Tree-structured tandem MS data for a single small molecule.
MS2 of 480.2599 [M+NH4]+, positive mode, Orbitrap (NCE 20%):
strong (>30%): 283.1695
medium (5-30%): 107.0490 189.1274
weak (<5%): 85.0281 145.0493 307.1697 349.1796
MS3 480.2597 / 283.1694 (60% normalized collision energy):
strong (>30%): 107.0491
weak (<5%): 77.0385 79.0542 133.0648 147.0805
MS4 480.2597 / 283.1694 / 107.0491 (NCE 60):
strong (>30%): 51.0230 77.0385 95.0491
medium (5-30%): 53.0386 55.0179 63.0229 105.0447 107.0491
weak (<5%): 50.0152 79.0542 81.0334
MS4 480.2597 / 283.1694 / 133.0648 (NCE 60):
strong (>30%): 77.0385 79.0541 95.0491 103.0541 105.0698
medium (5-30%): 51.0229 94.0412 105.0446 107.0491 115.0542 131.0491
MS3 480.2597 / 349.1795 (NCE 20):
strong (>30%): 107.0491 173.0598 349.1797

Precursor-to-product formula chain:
C25H38NO8+, minus C6H15NO6 gives C19H23O2+, minus C12H16O gives C7H7O+
C25H38NO8+, minus C6H15NO6 gives C19H23O2+, minus C10H14O gives C9H9O+
C25H38NO8+, minus C2H13NO5 gives C23H25O3+
1. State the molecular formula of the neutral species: C25H34O8
2. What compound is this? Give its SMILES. OCC1OC(OC(CCCCc2ccc(O)cc2)CCc2ccc(O)cc2)C(O)C(O)C1O
3. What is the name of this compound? (2r,3r,4s,5s,6r)-2-[1,7-bis(4-hydroxyphenyl)heptan-3-yloxy]-6-(hydroxymethyl)oxane-3,4,5-triol
4. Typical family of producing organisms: Betulaceae
